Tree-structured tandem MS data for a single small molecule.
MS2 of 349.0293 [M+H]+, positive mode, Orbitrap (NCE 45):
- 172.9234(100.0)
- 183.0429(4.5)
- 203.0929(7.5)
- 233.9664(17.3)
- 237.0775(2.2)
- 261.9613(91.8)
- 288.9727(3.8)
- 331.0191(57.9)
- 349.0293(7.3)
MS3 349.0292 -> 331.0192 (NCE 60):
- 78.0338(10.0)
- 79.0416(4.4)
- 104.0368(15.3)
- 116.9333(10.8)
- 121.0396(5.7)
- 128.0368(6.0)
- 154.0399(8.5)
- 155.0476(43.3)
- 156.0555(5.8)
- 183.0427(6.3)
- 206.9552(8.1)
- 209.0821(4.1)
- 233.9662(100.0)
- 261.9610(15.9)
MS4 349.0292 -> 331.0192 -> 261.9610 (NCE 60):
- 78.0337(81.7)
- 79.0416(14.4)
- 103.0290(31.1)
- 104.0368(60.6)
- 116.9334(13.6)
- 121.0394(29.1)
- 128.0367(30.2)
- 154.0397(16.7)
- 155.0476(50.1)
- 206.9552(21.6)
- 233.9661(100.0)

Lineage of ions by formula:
C14H14BrN4O2+ -(H2O)-> C14H12BrN4O+
Question: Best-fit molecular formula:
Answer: C14H13BrN4O2
Question: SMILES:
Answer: CC(C)c1nc2c(NC(=O)c3ccc(Br)o3)cccn2n1
Question: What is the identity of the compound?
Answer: 5-BROMO-N-[2-(PROPAN-2-YL)-[1,2,4]TRIAZOLO[1,5-A]PYRIDIN-8-YL]FURAN-2-CARBOXAMIDE
